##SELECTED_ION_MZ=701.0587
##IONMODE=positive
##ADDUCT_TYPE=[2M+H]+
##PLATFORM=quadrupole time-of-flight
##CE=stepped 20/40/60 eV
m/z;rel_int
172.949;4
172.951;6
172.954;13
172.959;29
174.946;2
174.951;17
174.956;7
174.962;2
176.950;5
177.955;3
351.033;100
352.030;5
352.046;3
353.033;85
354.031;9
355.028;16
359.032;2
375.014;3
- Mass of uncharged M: 350.0259
- Precursor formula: C26H33Cl4N4O6S2+
- Annotate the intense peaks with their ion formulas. 351.033 C13H17Cl2N2O3S+
- Which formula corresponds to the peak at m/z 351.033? C13H17Cl2N2O3S+
- Formula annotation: C13H16Cl2N2O3S
- Ring/double-bond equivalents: 6
- Groups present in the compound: amide; sulfonamide; benzene ring; aryl chloride
- Annotated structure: CS(=O)(=O)N1CCCN(C(=O)c2cccc(Cl)c2Cl)CC1
